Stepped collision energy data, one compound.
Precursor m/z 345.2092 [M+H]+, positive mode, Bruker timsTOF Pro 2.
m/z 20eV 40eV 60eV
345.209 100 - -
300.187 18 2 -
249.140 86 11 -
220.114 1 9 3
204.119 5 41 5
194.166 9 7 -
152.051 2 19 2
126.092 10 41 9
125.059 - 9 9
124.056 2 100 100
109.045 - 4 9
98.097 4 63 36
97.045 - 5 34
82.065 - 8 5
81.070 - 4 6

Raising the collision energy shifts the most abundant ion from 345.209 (C19H26FN4O+) to 124.056 (C7H7FN+).
Q: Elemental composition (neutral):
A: C19H25FN4O
Q: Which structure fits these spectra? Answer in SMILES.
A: Fc1ccc(C(C(N)=O)N2CCCCC2Cn2nc(C)cc2C)cc1
